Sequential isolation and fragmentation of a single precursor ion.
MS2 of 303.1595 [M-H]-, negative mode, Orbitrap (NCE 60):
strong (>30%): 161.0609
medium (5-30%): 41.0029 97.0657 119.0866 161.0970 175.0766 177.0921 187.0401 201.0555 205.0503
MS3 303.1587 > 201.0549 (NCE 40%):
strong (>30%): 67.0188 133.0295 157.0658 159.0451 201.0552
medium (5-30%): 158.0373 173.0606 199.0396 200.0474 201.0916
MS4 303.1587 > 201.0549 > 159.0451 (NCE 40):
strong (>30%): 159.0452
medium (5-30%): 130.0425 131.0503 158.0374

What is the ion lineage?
C18H23O4- -(C6H14O)-> C12H9O3- -(C2H2O)-> C10H7O2-
formula	C18H24O4
name	(R)-7-butyl-6,8-dihydroxy-3-[(3E)-pent-3-en-1-yl]-3,4-dihydroisochromen-1-one
smiles	CC=CCCC1Cc2cc(O)c(CCCC)c(O)c2C(=O)O1
reported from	Crassocephalum crepidioides
